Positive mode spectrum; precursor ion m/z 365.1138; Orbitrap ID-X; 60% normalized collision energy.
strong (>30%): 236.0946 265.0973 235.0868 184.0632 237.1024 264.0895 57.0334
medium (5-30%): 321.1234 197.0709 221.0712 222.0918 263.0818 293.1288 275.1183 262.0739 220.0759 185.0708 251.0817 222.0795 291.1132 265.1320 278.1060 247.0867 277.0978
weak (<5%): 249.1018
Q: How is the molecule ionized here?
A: [M+H]+
Q: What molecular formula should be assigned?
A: C20H16N2O5
Q: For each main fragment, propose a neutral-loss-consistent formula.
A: 265.0973 C16H13N2O2+, 264.0895 C16H12N2O2+, 237.1024 C15H13N2O+, 236.0946 C15H12N2O+, 235.0868 C15H11N2O+
Q: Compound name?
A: 10-Hydroxycamptothecin
Q: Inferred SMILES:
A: CCC1(O)C(=O)OCc2c1cc1n(c2=O)Cc2cc3c(O)cccc3nc2-1
